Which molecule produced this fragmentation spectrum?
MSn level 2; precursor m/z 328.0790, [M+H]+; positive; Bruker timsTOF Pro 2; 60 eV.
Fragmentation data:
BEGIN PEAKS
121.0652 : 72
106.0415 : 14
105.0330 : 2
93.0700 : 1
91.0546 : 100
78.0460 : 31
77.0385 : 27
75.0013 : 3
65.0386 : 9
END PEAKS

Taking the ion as [M+H]+, the neutral mass is 328.0790 - 1.0073 = 327.0717 Da.
Mass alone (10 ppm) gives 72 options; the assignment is C13H17N3O3S2, error +1.8 ppm, RDBE 7.
Major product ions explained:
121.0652 C8H9O+, loss of C5H9N3O2S2
91.0546 C7H7+, loss of C6H11N3O3S2; benzyl/tropylium
78.0460 C6H6+, loss of C7H12N3O3S2
77.0385 C6H5+, loss of C7H13N3O3S2; phenyl
65.0386 C5H5+, loss of C8H13N3O3S2
Bond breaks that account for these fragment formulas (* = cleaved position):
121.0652 *Cc1cccc(OC)c1
91.0546 *Cc1cccc(*)c1
78.0460 *c1cccc(*)c1
77.0385 *c1cccc(*)c1
The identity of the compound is c1(S(=O)(=O)Cc2cccc(OC)c2)nnc(NCCC)s1, formula C13H17N3O3S2.
